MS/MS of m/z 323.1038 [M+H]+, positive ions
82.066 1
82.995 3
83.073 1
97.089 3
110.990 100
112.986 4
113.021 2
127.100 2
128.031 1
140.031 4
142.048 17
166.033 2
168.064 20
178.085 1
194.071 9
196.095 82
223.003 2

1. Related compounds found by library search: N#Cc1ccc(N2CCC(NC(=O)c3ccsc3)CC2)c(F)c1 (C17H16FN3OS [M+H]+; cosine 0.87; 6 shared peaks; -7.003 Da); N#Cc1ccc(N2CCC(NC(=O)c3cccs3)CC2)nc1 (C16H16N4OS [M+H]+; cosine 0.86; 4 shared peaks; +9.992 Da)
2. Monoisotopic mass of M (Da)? 322.0963
3. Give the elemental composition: C13H17F3N2O2S
4. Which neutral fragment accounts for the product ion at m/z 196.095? C5H5NOS
5. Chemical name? N-[1-(3,3,3-trifluoro-2-hydroxypropyl)piperidin-4-yl]thiophene-3-carboxamide
6. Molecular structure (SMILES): O=C(NC1CCN(CC(O)C(F)(F)F)CC1)c1ccsc1
7. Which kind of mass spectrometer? Bruker timsTOF Pro 2
8. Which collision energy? 40 eV
9. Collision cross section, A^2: 168.0
